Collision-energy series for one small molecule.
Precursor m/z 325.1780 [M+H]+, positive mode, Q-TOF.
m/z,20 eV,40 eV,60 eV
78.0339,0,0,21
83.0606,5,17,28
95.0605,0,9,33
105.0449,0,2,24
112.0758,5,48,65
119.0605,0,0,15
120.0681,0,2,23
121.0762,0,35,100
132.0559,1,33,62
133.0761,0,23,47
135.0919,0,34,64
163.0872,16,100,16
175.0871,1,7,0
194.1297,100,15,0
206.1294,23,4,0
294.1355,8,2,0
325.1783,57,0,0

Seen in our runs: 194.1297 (C10H16N3O+) tops the low-energy scan, 121.0762 (C7H9N2+) tops the high-energy scan.
Major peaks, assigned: 206.1294 C11H16N3O+, 194.1297 C10H16N3O+, 163.0872 C9H11N2O+, 135.0919 C8H11N2+, 133.0761 C8H9N2+, 132.0559 C7H6N3+, 121.0762 C7H9N2+, 120.0681 C7H8N2+. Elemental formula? C17H20N6O. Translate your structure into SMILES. CN1C(=O)CCC(CNc2cnccc2C#N)C1c1nccn1C.
